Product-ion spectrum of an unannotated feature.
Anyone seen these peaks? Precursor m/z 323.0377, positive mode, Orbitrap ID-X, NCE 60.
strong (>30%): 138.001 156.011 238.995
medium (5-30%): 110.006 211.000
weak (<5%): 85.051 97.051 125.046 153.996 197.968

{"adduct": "[M+H]+", "formula": "C11H10N6O2S2", "smiles": "Cn1c(SCC(=O)Nc2ncn[nH]2)nc2ccsc2c1=O"}
